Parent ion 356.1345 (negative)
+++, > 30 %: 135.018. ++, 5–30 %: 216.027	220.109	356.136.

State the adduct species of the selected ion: [M-H]-. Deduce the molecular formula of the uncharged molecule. C15H18F3N5O2. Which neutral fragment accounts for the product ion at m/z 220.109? C4H3F3N2. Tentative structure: O=C(Cc1noc(Cn2ccc(C(F)(F)F)n2)n1)NC1CCCCC1. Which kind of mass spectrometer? Bruker timsTOF Pro 2. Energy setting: 20 eV. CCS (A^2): 178.5.
